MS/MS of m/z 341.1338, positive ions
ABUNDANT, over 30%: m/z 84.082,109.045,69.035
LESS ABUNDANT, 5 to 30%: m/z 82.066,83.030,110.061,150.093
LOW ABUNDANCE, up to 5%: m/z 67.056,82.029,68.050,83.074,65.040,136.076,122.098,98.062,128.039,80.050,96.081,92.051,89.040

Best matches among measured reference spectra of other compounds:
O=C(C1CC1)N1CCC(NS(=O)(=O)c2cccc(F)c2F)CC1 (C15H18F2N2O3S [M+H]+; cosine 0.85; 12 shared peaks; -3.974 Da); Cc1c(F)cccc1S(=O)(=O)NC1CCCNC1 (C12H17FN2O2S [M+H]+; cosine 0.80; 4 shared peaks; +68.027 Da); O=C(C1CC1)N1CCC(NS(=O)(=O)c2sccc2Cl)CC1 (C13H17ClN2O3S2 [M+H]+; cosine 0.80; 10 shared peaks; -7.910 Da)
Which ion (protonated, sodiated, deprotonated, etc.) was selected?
[M+H]+
Computed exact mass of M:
340.1257
Empirical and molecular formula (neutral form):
C16H21FN2O3S
Fingerprint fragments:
109.045 = fluorobenzyl, 84.082 = tetrahydropyridinium (piperidine type)
What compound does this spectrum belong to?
N-(1-cyclopropanecarbonylpiperidin-4-yl)-3-fluoro-5-methylbenzene-1-sulfonamide
Candidate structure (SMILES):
Cc1cc(F)cc(S(=O)(=O)NC2CCN(C(=O)C3CC3)CC2)c1
Instrument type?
Bruker timsTOF Pro 2
Energy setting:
60 eV
Collision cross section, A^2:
177.3
